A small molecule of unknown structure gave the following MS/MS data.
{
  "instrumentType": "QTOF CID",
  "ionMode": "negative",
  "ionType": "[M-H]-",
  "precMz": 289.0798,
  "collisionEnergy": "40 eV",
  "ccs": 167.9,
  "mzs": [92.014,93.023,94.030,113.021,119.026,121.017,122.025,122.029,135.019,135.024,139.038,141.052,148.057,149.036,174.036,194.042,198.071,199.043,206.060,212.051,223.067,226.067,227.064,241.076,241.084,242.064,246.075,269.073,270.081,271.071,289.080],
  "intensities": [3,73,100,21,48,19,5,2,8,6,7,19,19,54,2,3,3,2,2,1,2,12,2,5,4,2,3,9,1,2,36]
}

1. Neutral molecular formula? C15H12F2N2O2
2. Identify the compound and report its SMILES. O=C(c1ccc(O)nc1)N1CCc2c(F)ccc(F)c2C1
